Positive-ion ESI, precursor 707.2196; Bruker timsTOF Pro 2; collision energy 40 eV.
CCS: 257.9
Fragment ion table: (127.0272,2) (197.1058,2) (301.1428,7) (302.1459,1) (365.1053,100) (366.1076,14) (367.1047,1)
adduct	[2M+Na]+
neutral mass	342.1150
formula	C17H18N4O2S
rdbe	11
name	2-{4-ethyl-5-[(3-methylphenyl)methanesulfonyl]-4H-1,2,4-triazol-3-yl}pyridine
smiles	CCn1c(-c2ccccn2)nnc1S(=O)(=O)Cc1cccc(C)c1
